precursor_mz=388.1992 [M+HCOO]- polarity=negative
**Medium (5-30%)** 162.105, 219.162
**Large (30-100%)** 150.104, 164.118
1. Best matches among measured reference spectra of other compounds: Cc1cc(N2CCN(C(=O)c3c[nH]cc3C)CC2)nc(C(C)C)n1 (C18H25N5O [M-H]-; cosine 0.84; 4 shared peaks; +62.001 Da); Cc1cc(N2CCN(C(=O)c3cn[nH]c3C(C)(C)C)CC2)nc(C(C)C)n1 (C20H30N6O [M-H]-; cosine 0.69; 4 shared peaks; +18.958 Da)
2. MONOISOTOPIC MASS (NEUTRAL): 343.2008
3. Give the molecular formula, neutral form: C18H25N5O2
4. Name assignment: N-[(furan-3-yl)methyl]-4-[6-methyl-2-(propan-2-yl)pyrimidin-4-yl]piperazine-1-carboxamide
5. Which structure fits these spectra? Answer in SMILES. Cc1cc(N2CCN(C(=O)NCc3ccoc3)CC2)nc(C(C)C)n1
6. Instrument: Bruker timsTOF Pro 2
7. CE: 60 eV
8. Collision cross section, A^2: 206.6
